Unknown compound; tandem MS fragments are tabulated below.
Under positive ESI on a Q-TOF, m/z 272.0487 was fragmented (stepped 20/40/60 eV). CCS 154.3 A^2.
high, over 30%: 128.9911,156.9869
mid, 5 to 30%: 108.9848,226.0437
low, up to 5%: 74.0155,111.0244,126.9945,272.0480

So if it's [M+H]+, the molecule itself is 272.0487 - 1.0073 = 271.0414 Da.
Tolerance 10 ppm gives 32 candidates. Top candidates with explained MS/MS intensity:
C12H11ClFNO3 +1.0 ppm, 100%
C11H11FNO4P +1.7 ppm, 100%
C8H12F2NO5P -2.6 ppm, 100%
C10H10FN3O3S -4.7 ppm, 100%
The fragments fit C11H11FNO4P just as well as C12H11ClFNO3, but the true formula is C12H11ClFNO3 (+1.0 ppm, RDBE 7).
Interpreting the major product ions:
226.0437 C11H10ClFNO+, loss of formic acid (or H2O + CO) (CH2O2)
156.9869 C7H3ClFO+, loss of C5H9NO2
128.9911 C6H3ClF+, loss of C6H9NO3
Rough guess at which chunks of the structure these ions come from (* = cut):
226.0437 *C1CCCN1C(=O)c1cc(Cl)ccc1F
156.9869 *C(=O)c1cc(Cl)ccc1F
128.9911 *c1cc(Cl)ccc1F
Result: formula C12H11ClFNO3, SMILES c1cc(Cl)cc(C(=O)N2CCCC2C(=O)O)c1F
